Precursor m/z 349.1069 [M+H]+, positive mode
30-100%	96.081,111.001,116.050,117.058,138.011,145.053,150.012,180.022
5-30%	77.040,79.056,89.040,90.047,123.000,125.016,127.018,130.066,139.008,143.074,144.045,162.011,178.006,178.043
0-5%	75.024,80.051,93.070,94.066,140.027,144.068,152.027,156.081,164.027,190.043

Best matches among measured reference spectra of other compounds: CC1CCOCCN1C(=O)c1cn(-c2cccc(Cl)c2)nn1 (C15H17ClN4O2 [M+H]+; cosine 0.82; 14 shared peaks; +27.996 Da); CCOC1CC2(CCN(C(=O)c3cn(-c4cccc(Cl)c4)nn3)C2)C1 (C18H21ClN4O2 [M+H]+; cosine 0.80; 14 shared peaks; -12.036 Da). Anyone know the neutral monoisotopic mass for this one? 348.0989. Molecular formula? C16H17ClN4O3. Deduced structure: CC1CN(C(=O)c2cn(-c3cccc(Cl)c3)nn2)CCC1C(=O)O. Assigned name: rac-(3R,4R)-1-[1-(3-chlorophenyl)-1H-1,2,3-triazole-4-carbonyl]-3-methylpiperidine-4-carboxylic acid. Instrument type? Bruker timsTOF Pro 2. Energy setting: 60 eV. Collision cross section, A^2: 183.6.
